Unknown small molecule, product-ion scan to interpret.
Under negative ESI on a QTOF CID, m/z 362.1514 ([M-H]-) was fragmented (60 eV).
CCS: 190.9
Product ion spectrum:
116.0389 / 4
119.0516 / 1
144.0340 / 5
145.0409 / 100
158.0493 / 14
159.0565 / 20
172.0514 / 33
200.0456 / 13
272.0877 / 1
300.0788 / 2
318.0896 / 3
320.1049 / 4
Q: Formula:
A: C21H21N3O3
Q: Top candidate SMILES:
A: CC(C)N(Cc1nc2ccccc2c(=O)[nH]1)C(=O)c1ccc2c(c1)COC2
